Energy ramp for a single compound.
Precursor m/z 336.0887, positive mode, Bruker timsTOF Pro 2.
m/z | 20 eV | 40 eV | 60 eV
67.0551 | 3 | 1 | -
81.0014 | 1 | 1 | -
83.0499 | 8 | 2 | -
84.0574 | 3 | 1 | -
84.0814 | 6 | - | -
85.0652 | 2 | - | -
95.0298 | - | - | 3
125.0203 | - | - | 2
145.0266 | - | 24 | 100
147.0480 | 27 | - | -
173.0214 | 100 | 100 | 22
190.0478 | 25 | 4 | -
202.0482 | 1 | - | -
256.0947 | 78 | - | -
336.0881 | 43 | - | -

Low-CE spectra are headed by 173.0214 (C8H4F3O+); high-CE spectra are headed by 145.0266 (C7H4F3+).
Q: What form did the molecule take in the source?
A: [M+H]+
Q: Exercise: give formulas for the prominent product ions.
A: 256.0947 C13H13F3NO+, 190.0478 C8H7F3NO+, 173.0214 C8H4F3O+, 147.0480 C6H11O2S+, 145.0266 C7H4F3+
Q: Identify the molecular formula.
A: C14H16F3NO3S
Q: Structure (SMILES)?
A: CS(=O)(=O)CC1(CNC(=O)c2ccc(C(F)(F)F)cc2)CC1
